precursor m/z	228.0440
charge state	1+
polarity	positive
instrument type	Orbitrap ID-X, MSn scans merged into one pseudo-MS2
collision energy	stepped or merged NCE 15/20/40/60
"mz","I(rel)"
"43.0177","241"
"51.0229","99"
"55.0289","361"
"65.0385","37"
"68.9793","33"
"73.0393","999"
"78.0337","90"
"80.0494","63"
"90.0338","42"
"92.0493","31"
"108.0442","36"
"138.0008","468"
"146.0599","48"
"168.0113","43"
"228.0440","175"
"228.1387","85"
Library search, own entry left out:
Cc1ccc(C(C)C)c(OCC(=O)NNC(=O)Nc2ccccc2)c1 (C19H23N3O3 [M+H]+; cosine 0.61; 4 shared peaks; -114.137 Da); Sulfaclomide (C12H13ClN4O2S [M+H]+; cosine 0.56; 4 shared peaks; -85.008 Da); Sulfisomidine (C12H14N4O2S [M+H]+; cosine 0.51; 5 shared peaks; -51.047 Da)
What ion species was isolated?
[M+H]+
From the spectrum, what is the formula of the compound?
C8H9N3O3S
Which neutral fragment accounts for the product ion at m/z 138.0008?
C2H6N2O2
Candidate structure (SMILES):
NNC(=O)CSc1ccccc1[N+](=O)[O-]
